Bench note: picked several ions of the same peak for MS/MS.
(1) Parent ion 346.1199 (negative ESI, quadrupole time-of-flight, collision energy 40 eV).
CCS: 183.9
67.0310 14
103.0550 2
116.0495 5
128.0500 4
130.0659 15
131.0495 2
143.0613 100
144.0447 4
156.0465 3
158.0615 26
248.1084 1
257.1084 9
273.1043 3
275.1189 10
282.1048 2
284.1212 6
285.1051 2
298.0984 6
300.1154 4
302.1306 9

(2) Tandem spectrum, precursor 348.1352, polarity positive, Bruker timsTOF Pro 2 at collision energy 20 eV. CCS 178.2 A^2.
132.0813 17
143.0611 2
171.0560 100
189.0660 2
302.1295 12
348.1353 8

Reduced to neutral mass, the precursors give 347.1272 from 346.1199 as [M-H]-; 347.1279 from 348.1352 as [M+H]+.
Question: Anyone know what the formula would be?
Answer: C20H17N3O3
Question: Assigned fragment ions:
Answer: from the [M-H]- precursor, 275.1189 C18H15N2O-, 158.0615 C10H8NO-, 143.0613 C9H7N2-, 130.0659 C9H8N-, 67.0310 C3H3N2-
Question: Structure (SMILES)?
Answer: O=C(c1cccc(-n2cccn2)c1)N1Cc2ccccc2CC1C(=O)O
